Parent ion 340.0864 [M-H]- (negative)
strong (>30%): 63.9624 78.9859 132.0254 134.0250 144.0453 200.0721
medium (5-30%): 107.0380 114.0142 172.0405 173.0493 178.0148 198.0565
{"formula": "C15H19NO6S", "rdbe": "7", "groups": "carboxylic acid, amide, sulfone, methoxy, benzene ring", "smiles": "c1(OC)cc(NC(=O)C2(S(C)(=O)=O)CCCC2)ccc1C(=O)O", "instrument": "Bruker timsTOF Pro 2", "collision_energy": "60 eV", "ccs": "179.3"}
